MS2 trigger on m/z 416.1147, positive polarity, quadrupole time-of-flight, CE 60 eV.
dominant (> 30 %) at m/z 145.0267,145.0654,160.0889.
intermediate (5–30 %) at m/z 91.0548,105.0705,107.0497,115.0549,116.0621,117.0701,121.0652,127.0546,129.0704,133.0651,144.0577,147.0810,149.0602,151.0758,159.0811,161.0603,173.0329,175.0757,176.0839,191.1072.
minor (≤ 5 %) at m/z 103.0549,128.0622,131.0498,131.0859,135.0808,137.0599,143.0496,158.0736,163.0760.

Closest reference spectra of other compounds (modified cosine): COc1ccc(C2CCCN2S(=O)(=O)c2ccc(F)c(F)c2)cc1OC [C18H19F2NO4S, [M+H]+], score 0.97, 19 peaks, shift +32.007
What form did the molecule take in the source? [M+H]+
Determine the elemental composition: C19H20F3NO4S
Structure, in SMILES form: COc1ccc(C2CCCN2S(=O)(=O)c2ccc(C(F)(F)F)cc2)cc1OC
